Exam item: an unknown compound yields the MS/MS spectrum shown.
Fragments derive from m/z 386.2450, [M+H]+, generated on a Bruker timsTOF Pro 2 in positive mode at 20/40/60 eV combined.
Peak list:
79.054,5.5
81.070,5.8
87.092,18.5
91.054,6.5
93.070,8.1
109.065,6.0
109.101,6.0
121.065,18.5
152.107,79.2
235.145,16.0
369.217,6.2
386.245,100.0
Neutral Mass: 385.2365
Precursor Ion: C22H32N3O3+
Fragments: 369.217 C22H29N2O3+; 235.145 C13H19N2O2+; 152.107 C9H14NO+; 121.065 C8H9O+; 109.101 C8H13+; 93.070 C7H9+; 91.054 C7H7+; 87.092 C4H11N2+
Formula: C22H31N3O3
Rdbe: 9
Groups: amide; methoxy; secondary amine; benzene ring; piperidine; piperazine; pyrrolidine
Smiles: COc1cccc(CC(=O)N2CCN(C(=O)CC3CC4CCC(C3)N4)CC2)c1
Name: 2-{8-azabicyclo[3.2.1]octan-3-yl}-1-{4-[2-(3-methoxyphenyl)acetyl]piperazin-1-yl}ethan-1-one
